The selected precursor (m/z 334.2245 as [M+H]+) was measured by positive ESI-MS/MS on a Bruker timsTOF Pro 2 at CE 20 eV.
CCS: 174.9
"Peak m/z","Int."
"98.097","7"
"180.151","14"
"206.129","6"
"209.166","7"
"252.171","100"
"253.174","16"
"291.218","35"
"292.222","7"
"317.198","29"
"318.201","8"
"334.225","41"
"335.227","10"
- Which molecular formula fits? C17H27N5O2
- Which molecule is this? 3-{2-[(4-methyl-1H-pyrazol-1-yl)methyl]piperidine-1-carbonyl}piperidine-1-carboxamide
- Write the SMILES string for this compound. Cc1cnn(CC2CCCCN2C(=O)C2CCCN(C(N)=O)C2)c1
